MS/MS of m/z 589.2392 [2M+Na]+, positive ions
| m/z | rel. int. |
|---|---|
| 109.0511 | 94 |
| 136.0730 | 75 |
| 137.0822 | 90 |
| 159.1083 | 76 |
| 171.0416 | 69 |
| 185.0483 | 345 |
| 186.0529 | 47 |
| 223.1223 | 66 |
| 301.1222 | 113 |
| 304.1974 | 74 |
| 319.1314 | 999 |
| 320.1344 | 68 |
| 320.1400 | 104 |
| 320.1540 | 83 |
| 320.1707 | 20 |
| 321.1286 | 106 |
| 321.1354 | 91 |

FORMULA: C14H21NO3S
PRECURSOR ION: C28H42N2NaO6S2+
SMILES: S(=O)(Cc1cccc(OC)c1)C(C)C(=O)NCCC
NAME: 2-[(3-methoxyphenyl)methanesulfinyl]-N-propylpropanamide
INSTRUMENT: Bruker timsTOF Pro 2
COLLISION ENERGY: 60 eV
CCS: 241.2
